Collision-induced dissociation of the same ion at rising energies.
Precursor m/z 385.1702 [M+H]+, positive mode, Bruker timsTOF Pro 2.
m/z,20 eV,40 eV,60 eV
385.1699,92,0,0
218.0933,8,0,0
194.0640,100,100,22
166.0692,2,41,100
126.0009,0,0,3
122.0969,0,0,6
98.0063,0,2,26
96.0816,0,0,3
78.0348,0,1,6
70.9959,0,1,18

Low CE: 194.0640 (C10H12NOS+) most intense. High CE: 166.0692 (C9H12NS+) most intense.
formula	C20H24N4O2S
smiles	Cc1nc(C2CCCC2)sc1C(=O)N1CCN(C(=O)c2ccccn2)CC1
